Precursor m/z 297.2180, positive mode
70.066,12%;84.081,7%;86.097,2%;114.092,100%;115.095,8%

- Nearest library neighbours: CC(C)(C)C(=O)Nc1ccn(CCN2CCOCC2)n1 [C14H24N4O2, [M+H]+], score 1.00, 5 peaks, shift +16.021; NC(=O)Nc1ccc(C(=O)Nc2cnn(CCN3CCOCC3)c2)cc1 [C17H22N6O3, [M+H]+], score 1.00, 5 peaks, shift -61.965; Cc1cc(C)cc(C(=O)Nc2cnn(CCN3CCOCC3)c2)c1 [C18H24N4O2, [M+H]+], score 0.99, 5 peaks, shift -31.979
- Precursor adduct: [M+H]+
- From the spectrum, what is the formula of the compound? C16H28N2O3
- Give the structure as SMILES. CC(C(=O)N1CCOC2(CCCCC2)C1)N1CCOCC1
- Instrument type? Bruker timsTOF Pro 2
- Which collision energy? 60 eV
- CCS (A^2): 172.4
